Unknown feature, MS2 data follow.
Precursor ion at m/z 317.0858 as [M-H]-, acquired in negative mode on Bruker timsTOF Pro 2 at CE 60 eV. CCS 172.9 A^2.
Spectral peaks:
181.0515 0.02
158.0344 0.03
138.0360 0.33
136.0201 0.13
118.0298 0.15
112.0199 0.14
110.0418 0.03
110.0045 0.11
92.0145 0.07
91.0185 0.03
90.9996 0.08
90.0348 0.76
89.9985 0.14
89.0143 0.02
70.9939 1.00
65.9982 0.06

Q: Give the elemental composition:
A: C15H12F2N4O2
Q: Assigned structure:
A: O=C(Nc1cccc2nccn12)c1oc(C2CC2)nc1C(F)F
